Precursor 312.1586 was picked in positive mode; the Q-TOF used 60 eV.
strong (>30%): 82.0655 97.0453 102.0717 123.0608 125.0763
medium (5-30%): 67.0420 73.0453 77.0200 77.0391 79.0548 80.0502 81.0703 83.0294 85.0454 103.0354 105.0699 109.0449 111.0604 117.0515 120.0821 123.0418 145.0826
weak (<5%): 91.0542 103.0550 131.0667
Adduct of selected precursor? [M+H]+
Formula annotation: C14H21F4NO2
Inferred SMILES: O=C(CC1CCC(C(F)(F)F)CC1)N1CC(F)CC1CO
Identity: 1-[(2S,4S)-4-fluoro-2-(hydroxymethyl)pyrrolidin-1-yl]-2-[4-(trifluoromethyl)cyclohexyl]ethan-1-one
